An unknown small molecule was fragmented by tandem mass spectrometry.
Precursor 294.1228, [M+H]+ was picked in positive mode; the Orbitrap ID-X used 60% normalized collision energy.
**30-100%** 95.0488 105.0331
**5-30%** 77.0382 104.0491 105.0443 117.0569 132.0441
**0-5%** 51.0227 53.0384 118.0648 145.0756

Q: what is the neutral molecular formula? C17H15N3O2
Connectivity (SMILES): c1ccccc1C(NC(=O)c1ccccc1)c1nc(C)no1
